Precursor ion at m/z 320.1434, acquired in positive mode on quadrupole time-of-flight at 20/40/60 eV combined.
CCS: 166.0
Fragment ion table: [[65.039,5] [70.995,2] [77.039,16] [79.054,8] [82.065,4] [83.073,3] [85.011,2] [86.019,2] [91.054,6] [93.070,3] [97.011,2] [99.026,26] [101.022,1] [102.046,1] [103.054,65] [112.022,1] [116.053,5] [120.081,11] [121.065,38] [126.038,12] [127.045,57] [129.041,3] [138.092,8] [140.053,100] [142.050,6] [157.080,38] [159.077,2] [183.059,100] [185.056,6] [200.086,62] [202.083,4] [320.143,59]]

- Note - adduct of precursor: [M+H]+
- Which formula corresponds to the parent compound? C16H21N3O2S
- Top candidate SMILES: Cc1nc(C)c(CCNC(=O)NC(CO)c2ccccc2)s1
